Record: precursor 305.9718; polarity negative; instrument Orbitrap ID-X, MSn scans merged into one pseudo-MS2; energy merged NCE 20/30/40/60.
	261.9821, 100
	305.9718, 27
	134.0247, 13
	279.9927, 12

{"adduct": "[M-H]-", "candidate_formulas": "C12H5NO7S (+1.3 ppm), C13H4ClF2N3S (+2.7 ppm), C14H7Cl2NO3 (-4.0 ppm), C12H6Cl2F3NO (+4.0 ppm); 30 CHNOPSFCl formulas within 5 ppm", "formula": "C14H7Cl2NO3", "fragments": "261.9821 C13H6Cl2NO-, 134.0247 C7H4NO2-", "class": "Organoheterocyclic compounds > Azoles > Oxazoles", "name": "Tafamidis", "smiles": "c1(Cl)cc(Cl)cc(-c2nc3ccc(C(=O)O)cc3o2)c1"}
